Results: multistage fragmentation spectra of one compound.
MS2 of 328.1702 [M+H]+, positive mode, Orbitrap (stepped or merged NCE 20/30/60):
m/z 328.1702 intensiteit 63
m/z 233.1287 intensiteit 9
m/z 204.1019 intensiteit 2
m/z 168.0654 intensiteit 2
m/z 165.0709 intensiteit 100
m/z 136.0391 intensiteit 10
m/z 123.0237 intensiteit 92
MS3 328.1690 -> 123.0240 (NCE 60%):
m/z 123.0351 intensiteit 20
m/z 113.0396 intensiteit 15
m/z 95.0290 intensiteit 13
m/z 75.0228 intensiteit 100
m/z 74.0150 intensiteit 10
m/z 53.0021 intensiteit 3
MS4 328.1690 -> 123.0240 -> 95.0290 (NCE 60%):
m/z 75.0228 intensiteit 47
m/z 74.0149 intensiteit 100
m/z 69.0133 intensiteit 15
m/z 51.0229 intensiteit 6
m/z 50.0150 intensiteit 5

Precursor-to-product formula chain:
C20H23FNO2+ -(C13H19NO)-> C7H4FO+ -(CO)-> C6H4F+
Formula	C20H22FNO2
Smiles	O=C(CCCN1CCOC(c2ccccc2)C1)c1ccc(F)cc1
